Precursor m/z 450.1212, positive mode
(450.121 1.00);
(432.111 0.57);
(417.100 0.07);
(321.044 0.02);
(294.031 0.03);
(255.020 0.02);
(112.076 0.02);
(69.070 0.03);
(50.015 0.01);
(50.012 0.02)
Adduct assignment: [M+H]+
Formula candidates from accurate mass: C13H18F2N9O5P (+0.6 ppm), C19H21Cl2N7O2 (+1.2 ppm), C14H26ClFN3O8P (+2.0 ppm), C17H20ClN9O2S (-2.2 ppm), C10H24F4N5O6PS (+4.1 ppm); 138 CHNOPSFCl formulas within 5 ppm
Which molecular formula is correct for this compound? C19H21Cl2N7O2
Key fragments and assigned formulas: 432.111 C19H20Cl2N7O+, 417.100 C19H19Cl2N6O+
Parent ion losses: H2O (water) to 432.111
Substructure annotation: amide, aniline nitrogen, benzene ring, pyrazole, pyrimidine, aryl chloride
Top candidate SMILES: O=C(CCCCCn1cc(Nc2ncc(Cl)c(Nc3ccc(Cl)cc3)n2)cn1)NO
Q: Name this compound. JAK/HDAC-IN-1
Instrument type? Orbitrap ID-X
Which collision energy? NCE 20
